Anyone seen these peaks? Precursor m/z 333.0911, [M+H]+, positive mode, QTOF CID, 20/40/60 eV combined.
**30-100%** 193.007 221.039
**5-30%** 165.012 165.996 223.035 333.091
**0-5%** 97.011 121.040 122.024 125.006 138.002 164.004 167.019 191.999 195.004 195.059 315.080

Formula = C16H16N2O4S
Smiles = C1C=CCC1(C(=O)O)C(=O)Nc1nc2ccc(OCC)cc2s1
